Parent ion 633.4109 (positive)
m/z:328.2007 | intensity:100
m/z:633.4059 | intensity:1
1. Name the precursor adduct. [2M+Na]+
2. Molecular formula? C17H27N3O2
3. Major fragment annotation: 328.2007 C17H27N3NaO2+
4. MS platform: Bruker timsTOF Pro 2
5. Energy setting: 20 eV
6. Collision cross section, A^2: 253.9
